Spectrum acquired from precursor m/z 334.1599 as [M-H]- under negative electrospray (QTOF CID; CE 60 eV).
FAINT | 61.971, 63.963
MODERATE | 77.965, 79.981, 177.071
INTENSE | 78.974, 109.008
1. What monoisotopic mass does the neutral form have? 335.1667
2. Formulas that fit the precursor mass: C11H24F3N3O5 (+1.1 ppm), C17H25N3O2S (+1.3 ppm), C16H27ClFNO3 (+2.5 ppm), C14H23F6NO (-3.6 ppm); 35 CHNOPSFCl formulas within 10 ppm
3. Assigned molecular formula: C17H25N3O2S
4. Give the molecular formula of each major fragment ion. 109.008 CH5N2O2S-; 79.981 H2NO2S-; 78.974 HNO2S-; 77.965 NO2S-; 63.963 O2S-
5. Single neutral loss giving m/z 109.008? C16H19N
6. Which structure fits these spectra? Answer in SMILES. Cc1cccc2[nH]cc(CCNS(=O)(=O)N(C)C(C)C3CC3)c12
7. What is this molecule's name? (1-cyclopropylethyl)(methyl){[2-(4-methyl-1H-indol-3-yl)ethyl]sulfamoyl}amine
